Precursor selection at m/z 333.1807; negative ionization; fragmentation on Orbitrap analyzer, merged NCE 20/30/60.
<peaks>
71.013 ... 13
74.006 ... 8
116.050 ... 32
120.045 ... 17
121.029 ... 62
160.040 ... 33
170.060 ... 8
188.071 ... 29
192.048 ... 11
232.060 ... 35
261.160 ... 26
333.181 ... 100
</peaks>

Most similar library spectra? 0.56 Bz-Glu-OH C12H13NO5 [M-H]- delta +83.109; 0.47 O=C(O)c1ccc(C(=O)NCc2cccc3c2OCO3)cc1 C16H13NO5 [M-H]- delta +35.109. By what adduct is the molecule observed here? [M-H]-. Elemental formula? C18H26N2O4. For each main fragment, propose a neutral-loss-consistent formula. 261.160 C15H21N2O2-; 232.060 C12H10NO4-; 188.071 C11H10NO2-; 170.060 C11H8NO-; 160.040 C9H6NO2-; 120.045 C7H6NO-; 116.050 C8H6N-; 71.013 C3H3O2-. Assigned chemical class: Amino acids, peptides, and analogues. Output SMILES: CCCN(CCC)C(=O)C(CCC(=O)O)NC(=O)c1ccccc1. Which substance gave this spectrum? proglumide.
